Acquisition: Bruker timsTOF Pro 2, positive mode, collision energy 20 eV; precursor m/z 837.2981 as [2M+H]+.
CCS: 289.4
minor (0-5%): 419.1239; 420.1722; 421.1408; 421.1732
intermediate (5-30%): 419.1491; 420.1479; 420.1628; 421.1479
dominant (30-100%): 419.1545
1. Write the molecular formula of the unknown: C23H22N4O2S
2. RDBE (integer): 15
